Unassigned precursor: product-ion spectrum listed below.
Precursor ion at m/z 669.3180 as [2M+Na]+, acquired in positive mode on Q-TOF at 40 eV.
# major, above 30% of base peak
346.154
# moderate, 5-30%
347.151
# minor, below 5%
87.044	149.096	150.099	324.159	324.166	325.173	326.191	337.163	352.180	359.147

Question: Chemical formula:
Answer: C19H21N3O2
Question: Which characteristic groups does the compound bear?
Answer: methoxy, benzene ring, pyrimidine
Question: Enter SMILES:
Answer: COc1c(C)cc(CN(C)c2nc3ccccc3c(=O)[nH]2)cc1C
